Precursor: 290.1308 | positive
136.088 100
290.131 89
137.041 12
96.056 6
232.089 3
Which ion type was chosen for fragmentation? [M+H]+
What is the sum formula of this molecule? C15H16FN3O2
Propose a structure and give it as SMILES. Cc1ccc(C(=O)OCc2nnc(C)n2C2CC2)cc1F
Instrument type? Bruker timsTOF Pro 2
CE: 20 eV
Collision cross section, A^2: 168.1
